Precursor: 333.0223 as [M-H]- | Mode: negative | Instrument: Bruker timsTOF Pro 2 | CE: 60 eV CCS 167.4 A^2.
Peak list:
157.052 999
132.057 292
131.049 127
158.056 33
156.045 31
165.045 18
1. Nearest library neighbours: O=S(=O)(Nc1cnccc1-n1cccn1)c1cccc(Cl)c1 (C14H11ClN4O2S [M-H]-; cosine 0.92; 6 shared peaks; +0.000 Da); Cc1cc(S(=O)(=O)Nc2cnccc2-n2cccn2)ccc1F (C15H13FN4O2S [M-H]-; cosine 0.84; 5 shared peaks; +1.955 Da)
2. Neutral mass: 334.0291
3. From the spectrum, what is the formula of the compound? C14H11ClN4O2S
4. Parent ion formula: C14H10ClN4O2S-
5. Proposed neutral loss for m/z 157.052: C6H5ClO2S
6. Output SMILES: O=S(=O)(Nc1cnccc1-n1cccn1)c1ccccc1Cl
